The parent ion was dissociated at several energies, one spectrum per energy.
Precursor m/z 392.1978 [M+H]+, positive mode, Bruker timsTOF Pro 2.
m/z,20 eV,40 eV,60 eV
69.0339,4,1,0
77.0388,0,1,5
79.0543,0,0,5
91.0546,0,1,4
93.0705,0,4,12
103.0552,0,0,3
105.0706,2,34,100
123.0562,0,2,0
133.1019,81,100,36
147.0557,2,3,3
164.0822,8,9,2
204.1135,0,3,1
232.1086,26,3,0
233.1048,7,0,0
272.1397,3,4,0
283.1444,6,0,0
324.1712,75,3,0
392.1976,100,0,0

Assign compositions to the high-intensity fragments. 324.1712 C19H22N3O2+; 232.1086 C12H14N3O2+; 133.1019 C10H13+; 93.0705 C7H9+. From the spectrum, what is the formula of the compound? C23H25N3O3. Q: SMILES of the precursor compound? Cc1ccc(C(C)(C)C(=O)Nc2ccc(OCc3noc(C4CC4)n3)cc2)cc1. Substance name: N-{4-[(5-cyclopropyl-1,2,4-oxadiazol-3-yl)methoxy]phenyl}-2-methyl-2-(4-methylphenyl)propanamide.
